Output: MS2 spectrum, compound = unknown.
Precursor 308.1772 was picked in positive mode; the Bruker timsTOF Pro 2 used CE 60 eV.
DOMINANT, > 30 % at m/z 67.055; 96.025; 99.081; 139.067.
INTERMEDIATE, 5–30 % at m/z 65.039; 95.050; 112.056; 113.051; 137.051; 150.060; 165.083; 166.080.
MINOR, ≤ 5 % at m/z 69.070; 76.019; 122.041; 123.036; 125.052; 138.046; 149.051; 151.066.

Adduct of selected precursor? [M+H]+. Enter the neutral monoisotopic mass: 307.1696. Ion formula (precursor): C16H23FN3O2+. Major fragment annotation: 139.067 C7H8FN2+, 99.081 C6H11O+, 67.055 C5H7+. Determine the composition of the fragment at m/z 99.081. C6H11O+. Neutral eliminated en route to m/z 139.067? C9H15NO2. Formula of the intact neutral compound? C16H22FN3O2. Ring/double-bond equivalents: 7. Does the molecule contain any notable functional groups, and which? amide; methoxy; aniline nitrogen; pyridine; piperazine; aryl fluoride. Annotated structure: COC1(C(=O)N2CCN(c3ccc(F)cn3)CC2)CCCC1.
